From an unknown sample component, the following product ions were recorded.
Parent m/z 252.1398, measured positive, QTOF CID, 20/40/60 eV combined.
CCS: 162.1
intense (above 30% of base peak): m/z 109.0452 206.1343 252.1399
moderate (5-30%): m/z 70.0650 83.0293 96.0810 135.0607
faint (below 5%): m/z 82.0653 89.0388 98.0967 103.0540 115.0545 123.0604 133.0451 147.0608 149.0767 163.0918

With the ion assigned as [M+H]+, the free molecule has mass 252.1398 - 1.0073 = 251.1325.
8 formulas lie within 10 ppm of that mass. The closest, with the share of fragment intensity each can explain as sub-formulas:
C7H18FN7S -1.3 ppm, 15%
C14H18FNO2 +1.5 ppm, 99%
C7H15F2N7O +7.6 ppm, 23%
The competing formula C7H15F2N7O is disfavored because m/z 206.1343, explained by C14H18FNO2 as C13H17FN+, is not a subformula ion of it.
Top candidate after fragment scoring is C14H18FNO2 at +1.5 ppm with RDBE 6.
Reading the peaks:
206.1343 C13H17FN+, loss of formic acid (or H2O + CO) (CH2O2)
135.0607 C9H8F+, loss of C5H11NO2
115.0545 C9H7+, loss of C5H12FNO2
109.0452 C7H6F+, loss of C7H13NO2; fluorobenzyl
96.0810 C6H10N+, loss of C8H9FO2
70.0650 C4H8N+, loss of C10H11FO2
The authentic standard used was 2-{4-[(4-fluorophenyl)methyl]piperidin-1-yl}acetic acid, C14H18FNO2, SMILES O=C(O)CN1CCC(Cc2ccc(F)cc2)CC1.
